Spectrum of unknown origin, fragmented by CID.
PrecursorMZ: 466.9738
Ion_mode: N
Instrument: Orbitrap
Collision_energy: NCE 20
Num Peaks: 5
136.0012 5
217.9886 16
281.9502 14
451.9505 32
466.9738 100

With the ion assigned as [M-H]-, the free molecule has mass 466.9738 + 1.0073 = 467.9811.
Taking C16H12ClF3N2O5S2 from the 216 candidates at 5 ppm (-3.7 ppm error, RDBE 10).
Fragment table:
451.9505 C15H8ClF3N2O5S2-, loss of a methyl radical (CH3)
136.0012 C4HF3NO-, loss of C12H10ClNO4S2
Fragment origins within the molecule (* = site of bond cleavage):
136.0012 *c1cc(C(F)(F)F)on1
Candidate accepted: COc1cc(Cl)c(NS(=O)(=O)c2cc(-c3cc(C(F)(F)F)on3)cs2)c(OC)c1, C16H12ClF3N2O5S2.
